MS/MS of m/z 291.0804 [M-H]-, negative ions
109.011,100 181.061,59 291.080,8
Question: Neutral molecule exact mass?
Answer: 292.0882
Question: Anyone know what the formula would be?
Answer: C14H16N2O3S
Question: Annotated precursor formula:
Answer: C14H15N2O3S-
Question: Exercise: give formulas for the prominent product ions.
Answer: 181.061 C8H9N2O3-, 109.011 C6H5S-
Question: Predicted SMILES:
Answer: c1ccccc1SCCC(=O)NC1CCC(=O)NC1=O
Question: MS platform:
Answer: Orbitrap ID-X
Question: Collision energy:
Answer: NCE 15%
